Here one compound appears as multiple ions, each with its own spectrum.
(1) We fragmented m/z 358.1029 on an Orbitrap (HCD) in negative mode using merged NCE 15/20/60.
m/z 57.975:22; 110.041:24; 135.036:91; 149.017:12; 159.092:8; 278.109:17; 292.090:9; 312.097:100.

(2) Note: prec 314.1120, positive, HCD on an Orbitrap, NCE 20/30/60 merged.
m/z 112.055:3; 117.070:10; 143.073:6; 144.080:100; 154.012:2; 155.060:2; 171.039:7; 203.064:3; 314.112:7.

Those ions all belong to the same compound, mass 313.1047 from 358.1029 as [M+HCOO]-; 313.1047 from 314.1120 as [M+H]+.
From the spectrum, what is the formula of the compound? C17H16FN3S. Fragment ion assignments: from the [M+HCOO]- precursor, 312.097 C17H15FN3S-; 292.090 C17H14N3S-; 110.041 C6H5FN-; 57.975 CNS-. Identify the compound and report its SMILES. Fc1ccccc1NC(=S)NCCc1c[nH]c2ccccc12.
